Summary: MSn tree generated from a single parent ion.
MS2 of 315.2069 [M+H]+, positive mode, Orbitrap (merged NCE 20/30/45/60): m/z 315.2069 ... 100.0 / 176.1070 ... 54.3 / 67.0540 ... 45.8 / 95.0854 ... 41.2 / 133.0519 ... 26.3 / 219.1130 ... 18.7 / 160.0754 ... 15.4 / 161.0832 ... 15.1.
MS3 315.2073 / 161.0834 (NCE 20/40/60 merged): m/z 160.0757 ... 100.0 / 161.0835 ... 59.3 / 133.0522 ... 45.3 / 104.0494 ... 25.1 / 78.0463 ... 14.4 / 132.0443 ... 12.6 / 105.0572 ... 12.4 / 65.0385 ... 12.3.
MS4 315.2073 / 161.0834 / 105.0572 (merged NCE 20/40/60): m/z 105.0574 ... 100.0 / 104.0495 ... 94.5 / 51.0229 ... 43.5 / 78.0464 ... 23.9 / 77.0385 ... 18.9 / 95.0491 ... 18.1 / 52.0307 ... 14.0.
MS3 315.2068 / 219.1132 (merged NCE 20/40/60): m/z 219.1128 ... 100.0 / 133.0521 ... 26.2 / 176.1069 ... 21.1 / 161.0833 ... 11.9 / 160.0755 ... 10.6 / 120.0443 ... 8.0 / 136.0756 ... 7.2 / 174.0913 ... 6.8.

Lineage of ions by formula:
C19H27N2O2+, minus C9H16NO gives C10H11NO+, minus C3H4O gives C7H7N+
C19H27N2O2+, minus C7H12 gives C12H15N2O2+
Question: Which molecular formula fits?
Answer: C19H26N2O2
Question: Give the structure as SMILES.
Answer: COc1ccccc1N1CCC(NC(=O)C(C2CC2)C2CC2)C1
